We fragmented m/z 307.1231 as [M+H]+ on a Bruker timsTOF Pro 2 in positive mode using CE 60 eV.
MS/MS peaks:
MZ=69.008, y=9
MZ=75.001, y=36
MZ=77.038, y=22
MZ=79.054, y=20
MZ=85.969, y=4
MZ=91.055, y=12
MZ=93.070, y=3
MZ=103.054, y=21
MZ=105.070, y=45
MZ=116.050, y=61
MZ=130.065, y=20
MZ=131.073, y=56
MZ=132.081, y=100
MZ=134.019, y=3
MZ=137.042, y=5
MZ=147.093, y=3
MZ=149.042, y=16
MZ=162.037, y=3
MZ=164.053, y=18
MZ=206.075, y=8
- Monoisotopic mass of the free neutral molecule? 306.1150
- What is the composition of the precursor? C14H19N4O2S+
- For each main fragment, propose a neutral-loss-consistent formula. 206.075 C10H12N3S+, 105.070 C8H9+, 103.054 C8H7+, 91.055 C7H7+, 77.038 C6H5+
- Which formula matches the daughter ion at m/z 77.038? C6H5+
- Lost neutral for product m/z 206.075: C4H7NO2
- Which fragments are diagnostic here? 77.038 = phenyl
- Which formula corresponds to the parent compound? C14H18N4O2S
- Note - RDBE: 8
- Detected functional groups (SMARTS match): alcohol, urea, benzene ring
- Give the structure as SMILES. Cc1cc(C)cc(-c2nnc(NC(=O)NC(C)CO)s2)c1
